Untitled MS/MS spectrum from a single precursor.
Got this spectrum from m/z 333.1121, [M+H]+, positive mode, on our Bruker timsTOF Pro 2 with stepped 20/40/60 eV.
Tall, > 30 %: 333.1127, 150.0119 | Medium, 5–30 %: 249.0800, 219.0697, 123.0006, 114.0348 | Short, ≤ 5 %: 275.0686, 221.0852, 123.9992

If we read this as [M+H]+, the neutral should be 333.1121 - 1.0073 = 332.1048 Da.
Formula: C16H17ClN4O2, +2.5 ppm, RDBE 10 (one of 82 candidates at 10 ppm).
Going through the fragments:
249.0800 C13H14ClN2O+, loss of C3H4N2O
221.0852 C12H14ClN2+, loss of C4H4N2O2
219.0697 C12H12ClN2+, loss of C4H6N2O2
150.0119 C8H5ClN+, loss of C8H13N3O2
123.0006 C7H4Cl+, loss of C9H14N4O2
114.0348 C8H4N+, loss of C8H14ClN3O2
Proposed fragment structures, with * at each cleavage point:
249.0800 *C1CN(Cc2ccc(C#N)cc2Cl)CC(C)O1
221.0852 *CN(Cc1ccc(C#N)cc1Cl)CC(*)C
219.0697 *CN(Cc1ccc(C#N)cc1Cl)CC(*)C
150.0119 *Cc1ccc(C#N)cc1Cl
Identification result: 3-chloro-4-{[(2R,6R)-2-methyl-6-(3-methyl-1,2,4-oxadiazol-5-yl)morpholin-4-yl]methyl}benzonitrile (C16H17ClN4O2) with SMILES Cc1noc(C2CN(Cc3ccc(C#N)cc3Cl)CC(C)O2)n1.
